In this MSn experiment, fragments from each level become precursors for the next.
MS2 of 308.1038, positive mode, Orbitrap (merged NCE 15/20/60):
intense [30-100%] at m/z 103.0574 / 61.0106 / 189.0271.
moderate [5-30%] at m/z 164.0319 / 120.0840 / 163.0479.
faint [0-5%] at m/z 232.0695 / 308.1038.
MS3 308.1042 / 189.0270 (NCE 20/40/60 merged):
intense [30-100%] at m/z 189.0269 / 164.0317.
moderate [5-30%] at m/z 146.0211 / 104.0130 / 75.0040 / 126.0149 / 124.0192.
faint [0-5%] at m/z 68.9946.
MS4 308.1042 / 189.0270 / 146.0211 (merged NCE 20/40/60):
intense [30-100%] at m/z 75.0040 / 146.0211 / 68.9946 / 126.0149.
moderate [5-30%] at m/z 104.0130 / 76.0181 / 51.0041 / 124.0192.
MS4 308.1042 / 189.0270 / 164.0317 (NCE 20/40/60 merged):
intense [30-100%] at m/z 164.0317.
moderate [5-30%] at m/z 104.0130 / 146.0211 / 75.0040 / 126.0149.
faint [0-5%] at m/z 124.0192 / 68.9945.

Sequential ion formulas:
C12H17F3N3OS+, minus C5H13NS gives C7H4F3N2O+, minus CHNO gives C6H3F3N+
Q: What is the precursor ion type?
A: [M+H]+
Q: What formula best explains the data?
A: C12H16F3N3OS
Q: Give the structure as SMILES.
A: CC(C)SCCNC(=O)Nc1cc(C(F)(F)F)ccn1
